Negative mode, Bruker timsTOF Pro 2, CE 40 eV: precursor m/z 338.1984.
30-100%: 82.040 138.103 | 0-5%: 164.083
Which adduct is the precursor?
[M-H]-
Exact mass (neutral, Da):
339.2059
Formula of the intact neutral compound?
C19H25N5O
Which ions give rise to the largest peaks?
138.103 C7H12N3-, 82.040 C3H4N3-
What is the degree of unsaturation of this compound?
10
Substructure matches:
amide, tertiary amine, nitrile, benzene ring, pyrazole
What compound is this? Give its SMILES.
CCC(C)n1nccc1NC(=O)C(C)N(C)Cc1ccc(C#N)cc1
What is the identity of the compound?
N-[1-(butan-2-yl)-1H-pyrazol-5-yl]-2-{[(4-cyanophenyl)methyl](methyl)amino}propanamide
